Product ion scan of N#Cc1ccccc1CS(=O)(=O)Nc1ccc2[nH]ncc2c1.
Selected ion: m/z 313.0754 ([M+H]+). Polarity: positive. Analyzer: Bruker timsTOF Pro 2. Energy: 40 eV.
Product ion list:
peaks = {79.041: 11, 105.045: 34, 106.053: 83, 116.050: (25, "C8H6N+"), 132.056: (51, "C7H6N3+"), 133.064: 100}
